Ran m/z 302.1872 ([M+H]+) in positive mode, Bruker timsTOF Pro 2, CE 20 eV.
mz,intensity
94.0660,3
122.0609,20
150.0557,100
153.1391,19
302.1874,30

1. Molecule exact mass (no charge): 301.1790
2. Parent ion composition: C17H24N3O2+
3. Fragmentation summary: 153.1391 C9H17N2+; 122.0609 C7H8NO+; 94.0660 C6H8N+
4. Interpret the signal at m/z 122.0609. C7H8NO+
5. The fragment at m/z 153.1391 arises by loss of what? C8H7NO2
6. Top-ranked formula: C17H23N3O2
7. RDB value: 8
8. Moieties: pyridine
9. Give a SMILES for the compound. Cc1ccn(Cc2nc(C3CC(C)CC(C)C3)no2)c(=O)c1
10. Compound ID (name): 1-{[3-(3,5-dimethylcyclohexyl)-1,2,4-oxadiazol-5-yl]methyl}-4-methyl-1,2-dihydropyridin-2-one
